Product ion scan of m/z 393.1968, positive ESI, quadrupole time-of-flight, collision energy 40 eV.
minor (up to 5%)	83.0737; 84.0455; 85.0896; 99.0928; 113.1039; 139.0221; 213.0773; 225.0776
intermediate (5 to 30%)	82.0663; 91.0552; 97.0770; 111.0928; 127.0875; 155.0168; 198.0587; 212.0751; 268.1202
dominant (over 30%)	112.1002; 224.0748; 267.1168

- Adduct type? [M+H]+
- Chemical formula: C19H28N4O3S
- how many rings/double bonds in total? 8
- Structure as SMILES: Cc1ccc(S(=O)(=O)N2CCCN(Cc3noc(C(C)(C)C)n3)CC2)cc1
